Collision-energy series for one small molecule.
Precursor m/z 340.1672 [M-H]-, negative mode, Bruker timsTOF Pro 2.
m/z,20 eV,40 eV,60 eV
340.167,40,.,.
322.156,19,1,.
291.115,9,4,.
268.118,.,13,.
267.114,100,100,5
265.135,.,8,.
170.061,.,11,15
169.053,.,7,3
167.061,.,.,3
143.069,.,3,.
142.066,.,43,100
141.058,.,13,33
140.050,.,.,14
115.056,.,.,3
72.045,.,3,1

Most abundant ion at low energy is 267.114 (C16H15N2O2-); at high energy it is 142.066 (C10H8N-).
{"fragments": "322.156 C19H20N3O2-; 267.114 C16H15N2O2-; 170.061 C11H8NO-; 142.066 C10H8N-; 141.058 C10H7N-; 140.050 C10H6N-", "formula": "C19H23N3O3", "smiles": "CNC(=O)CC1(O)CCCN(C(=O)c2ccc(-c3ccccc3)[nH]2)C1", "name": "2-[3-hydroxy-1-(5-phenyl-1H-pyrrole-2-carbonyl)piperidin-3-yl]-N-methylacetamide"}
